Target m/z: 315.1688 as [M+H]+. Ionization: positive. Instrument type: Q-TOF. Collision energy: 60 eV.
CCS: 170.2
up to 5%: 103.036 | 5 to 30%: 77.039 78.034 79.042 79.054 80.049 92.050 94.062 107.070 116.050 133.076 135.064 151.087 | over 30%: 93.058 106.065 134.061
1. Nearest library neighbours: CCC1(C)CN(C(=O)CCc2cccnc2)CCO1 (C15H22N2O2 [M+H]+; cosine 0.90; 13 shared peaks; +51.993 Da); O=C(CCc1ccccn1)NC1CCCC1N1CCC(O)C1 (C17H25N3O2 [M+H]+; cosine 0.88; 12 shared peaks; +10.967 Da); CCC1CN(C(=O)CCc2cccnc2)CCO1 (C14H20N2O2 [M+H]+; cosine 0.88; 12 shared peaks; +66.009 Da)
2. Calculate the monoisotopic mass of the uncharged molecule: 314.1606
3. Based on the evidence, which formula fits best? C16H21F3N2O
4. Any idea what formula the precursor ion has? C16H22F3N2O+
5. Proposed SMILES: O=C(CCc1cccnc1)NC1CCCCC1CC(F)(F)F
